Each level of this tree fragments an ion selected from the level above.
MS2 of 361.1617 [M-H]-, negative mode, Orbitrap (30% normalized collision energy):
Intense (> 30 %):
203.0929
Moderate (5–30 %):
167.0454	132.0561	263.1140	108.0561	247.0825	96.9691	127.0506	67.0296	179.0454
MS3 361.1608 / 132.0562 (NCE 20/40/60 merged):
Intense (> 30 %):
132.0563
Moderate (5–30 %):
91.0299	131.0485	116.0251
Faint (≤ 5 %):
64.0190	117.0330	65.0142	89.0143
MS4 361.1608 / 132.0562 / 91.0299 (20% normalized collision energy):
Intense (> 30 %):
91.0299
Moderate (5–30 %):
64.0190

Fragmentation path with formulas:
C16H21N6O4-, minus C9H15N3O4 gives C7H6N3-, minus C2H3N gives C5H3N2-
FORMULA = C16H22N6O4
NP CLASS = Amino acids and Peptides; Small peptides
NAME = protirelin
SMILES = C1(C(=O)NC(Cc2cnc[nH]2)C(=O)N2CCCC2C(N)=O)CCC(=O)N1
